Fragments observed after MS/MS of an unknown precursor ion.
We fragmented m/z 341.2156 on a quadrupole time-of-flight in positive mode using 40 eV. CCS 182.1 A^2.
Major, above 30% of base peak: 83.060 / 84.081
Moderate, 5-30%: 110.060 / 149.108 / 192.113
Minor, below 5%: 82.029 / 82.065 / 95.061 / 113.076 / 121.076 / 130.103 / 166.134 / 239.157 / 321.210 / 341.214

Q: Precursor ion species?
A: [M+H]+
Q: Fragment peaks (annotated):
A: 192.113 C10H14N3O+; 166.134 C9H16N3+; 149.108 C9H13N2+; 110.060 C6H8NO+; 95.061 C5H7N2+; 84.081 C5H10N+; 83.060 C4H7N2+
Q: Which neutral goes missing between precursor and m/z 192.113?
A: C7H13F2N
Q: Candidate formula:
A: C17H26F2N4O
Q: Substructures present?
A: urea; piperidine; pyrazole
Q: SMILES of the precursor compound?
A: Cn1nccc1C1CCCCN1C(=O)NCC1CCC(F)(F)CC1
